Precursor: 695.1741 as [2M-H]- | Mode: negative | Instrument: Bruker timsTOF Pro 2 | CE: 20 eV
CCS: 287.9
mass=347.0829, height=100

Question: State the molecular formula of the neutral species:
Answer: C20H13FN2O3
Question: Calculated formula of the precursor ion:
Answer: C40H25F2N4O6-
